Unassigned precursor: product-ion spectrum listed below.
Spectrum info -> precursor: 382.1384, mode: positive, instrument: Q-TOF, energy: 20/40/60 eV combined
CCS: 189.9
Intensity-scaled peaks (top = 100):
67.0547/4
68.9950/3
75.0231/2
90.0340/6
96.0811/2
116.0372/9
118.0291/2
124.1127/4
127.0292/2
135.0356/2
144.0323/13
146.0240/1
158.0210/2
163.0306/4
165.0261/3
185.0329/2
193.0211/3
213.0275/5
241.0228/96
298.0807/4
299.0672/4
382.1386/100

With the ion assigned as [M+H]+, the free molecule has mass 382.1384 - 1.0073 = 381.1311.
Of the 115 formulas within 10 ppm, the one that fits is C18H18F3N3O3 (+2.9 ppm, RDBE 10).
Fragment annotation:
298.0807 C13H11F3N3O2+, loss of C5H8O
241.0228 C10H4F3N2O2+, loss of C8H15NO
213.0275 C9H4F3N2O+, loss of C9H15NO2
193.0211 C9H3F2N2O+, loss of C9H16FNO2
144.0323 C8H4N2O+, loss of C10H15F3NO2
124.1127 C8H14N+, loss of C10H5F3N2O3
116.0372 C7H4N2+, loss of C11H15F3NO3
90.0340 C6H4N+, loss of C12H15F3N2O3
67.0547 C5H7+, loss of C13H12F3N3O3
Structural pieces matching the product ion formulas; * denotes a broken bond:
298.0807 *CCCN(*)C(=O)c1ccc(-c2noc(C(F)(F)F)n2)cc1
241.0228 *C(=O)c1ccc(-c2noc(C(F)(F)F)n2)cc1
213.0275 *c1ccc(-c2noc(C(F)(F)F)n2)cc1
144.0323 *c1ccc(-c2noc(*)n2)cc1
Pretty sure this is O=C(c1ccc(-c2noc(C(F)(F)F)n2)cc1)N1CCCOC2CCCC21 - formula checks out as C18H18F3N3O3.
